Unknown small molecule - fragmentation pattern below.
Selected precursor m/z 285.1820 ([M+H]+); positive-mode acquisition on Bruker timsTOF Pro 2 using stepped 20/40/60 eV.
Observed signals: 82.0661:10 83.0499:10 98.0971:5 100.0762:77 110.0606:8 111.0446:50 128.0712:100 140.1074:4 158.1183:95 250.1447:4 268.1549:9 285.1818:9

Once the [M+H]+ adduct is accounted for, M = 285.1820 - 1.0073 = 284.1747 Da.
Against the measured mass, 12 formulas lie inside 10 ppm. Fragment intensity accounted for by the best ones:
C14H24N2O4 +3.9 ppm, 94%
C8H25N6O3P +7.6 ppm, 50%
C9H22F2N6O2 -8.8 ppm, 48%
best_formula=C14H24N2O4 ppm_error=+3.9 rdbe=4
So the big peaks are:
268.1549 C14H22NO4+, loss of ammonia (H3N)
158.1183 C8H16NO2+, loss of C6H9NO2
128.0712 C6H10NO2+, loss of C8H15NO2
111.0446 C6H7O2+, loss of C8H18N2O2
100.0762 C5H10NO+, loss of C9H15NO3
83.0499 C5H7O+, loss of C9H18N2O3
82.0661 C5H8N+, loss of C9H17NO4
Pieces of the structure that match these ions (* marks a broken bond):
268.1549 *C(=O)CCCCC(=O)OCC(=O)N1CCCCC1C
158.1183 *OCC(=O)N1CCCCC1C
128.0712 *C(=O)CCCCC(N)=O
111.0446 *C(=O)CCCCC(*)=O
Hence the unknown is O=C(N)CCCCC(=O)OCC(=O)N1CCCCC1C, corresponding to C14H24N2O4.
